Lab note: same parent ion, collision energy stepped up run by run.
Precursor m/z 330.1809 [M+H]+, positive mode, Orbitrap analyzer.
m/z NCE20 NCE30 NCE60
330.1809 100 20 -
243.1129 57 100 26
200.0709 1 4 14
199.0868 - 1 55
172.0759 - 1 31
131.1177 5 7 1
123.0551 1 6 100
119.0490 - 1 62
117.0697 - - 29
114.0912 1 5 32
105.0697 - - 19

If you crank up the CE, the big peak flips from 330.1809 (C18H24N3O3+) to 123.0551 (C6H7N2O+).
{"fragments": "243.1129 C14H15N2O2+, 200.0709 C12H10NO2+, 199.0868 C12H11N2O+, 172.0759 C11H10NO+, 123.0551 C6H7N2O+, 114.0912 C6H12NO+", "formula": "C18H23N3O3", "smiles": "Cc1ccc(-c2cc(CC(=O)NCCN3CCOCC3)no2)cc1"}
